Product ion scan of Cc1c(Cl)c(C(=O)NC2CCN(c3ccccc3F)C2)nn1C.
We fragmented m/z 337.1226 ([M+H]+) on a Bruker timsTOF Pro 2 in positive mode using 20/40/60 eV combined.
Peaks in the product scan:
m/z 95.030(5), 122.041(20), 124.057(6), 157.017(71), 162.072(5), 164.088(43), 319.113(2), 337.124(100)
CCS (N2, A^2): 177.6
